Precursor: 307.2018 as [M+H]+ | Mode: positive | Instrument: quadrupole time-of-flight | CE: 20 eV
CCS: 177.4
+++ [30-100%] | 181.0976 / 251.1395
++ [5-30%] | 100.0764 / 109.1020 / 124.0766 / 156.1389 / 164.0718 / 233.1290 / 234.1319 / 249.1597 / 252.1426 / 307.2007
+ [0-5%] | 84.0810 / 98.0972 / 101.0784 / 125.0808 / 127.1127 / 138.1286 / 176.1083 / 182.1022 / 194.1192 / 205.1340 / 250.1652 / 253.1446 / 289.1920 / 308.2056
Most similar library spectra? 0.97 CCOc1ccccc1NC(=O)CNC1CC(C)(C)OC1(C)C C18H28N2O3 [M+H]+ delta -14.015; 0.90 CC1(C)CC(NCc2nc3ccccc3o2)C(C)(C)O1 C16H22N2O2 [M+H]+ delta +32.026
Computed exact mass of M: 306.1943
Possible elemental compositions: C17H26N2O3 (+0.6 ppm), C12H27ClN6O (+3.4 ppm), C17H26F4 (-8.3 ppm), C15H25F3N2O (+8.6 ppm), C13H22N8O (+9.4 ppm); 14 CHNOPSFCl formulas within 10 ppm
Neutral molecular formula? C17H26N2O3
Assign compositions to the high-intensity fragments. 251.1395 C13H19N2O3+, 181.0976 C9H13N2O2+, 100.0764 C5H10NO+
Compute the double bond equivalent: 6
Inferred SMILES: COc1ccccc1NC(=O)CNC1CC(C)(C)OC1(C)C
